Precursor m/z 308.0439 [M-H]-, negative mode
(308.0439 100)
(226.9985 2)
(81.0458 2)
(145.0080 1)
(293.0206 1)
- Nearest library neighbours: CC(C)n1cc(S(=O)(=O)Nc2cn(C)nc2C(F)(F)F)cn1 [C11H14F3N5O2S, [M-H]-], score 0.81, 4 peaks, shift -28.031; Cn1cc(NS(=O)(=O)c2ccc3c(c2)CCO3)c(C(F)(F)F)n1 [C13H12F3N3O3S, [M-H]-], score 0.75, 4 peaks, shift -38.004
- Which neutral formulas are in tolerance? C9H10F3N5O2S (+1.4 ppm), C14H13ClFN3S (+2.9 ppm), C7H15F3N3O3PS (-3.9 ppm); 30 CHNOPSFCl formulas within 5 ppm
- Based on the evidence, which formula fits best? C9H10F3N5O2S
- Degree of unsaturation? 6
- Identify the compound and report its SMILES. Cn1cc(S(=O)(=O)Nc2cn(C)nc2C(F)(F)F)cn1
- Instrument: Orbitrap ID-X
- Which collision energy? 20% (normalized)
